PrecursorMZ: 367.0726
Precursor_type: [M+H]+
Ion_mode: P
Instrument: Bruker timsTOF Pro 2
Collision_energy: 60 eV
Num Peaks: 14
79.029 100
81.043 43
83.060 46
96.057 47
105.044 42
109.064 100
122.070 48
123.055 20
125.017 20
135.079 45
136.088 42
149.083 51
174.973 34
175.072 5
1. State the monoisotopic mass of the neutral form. 366.0650
2. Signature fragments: 125.017 = chlorobenzyl
3. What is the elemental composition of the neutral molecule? C16H16Cl2N4O2
4. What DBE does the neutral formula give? 10
5. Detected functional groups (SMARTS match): carboxylic acid, tertiary amine, aniline nitrogen, benzene ring, piperazine, aryl chloride
6. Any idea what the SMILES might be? O=C(O)C(c1cccc(Cl)c1Cl)N1CCN(c2cnccn2)CC1
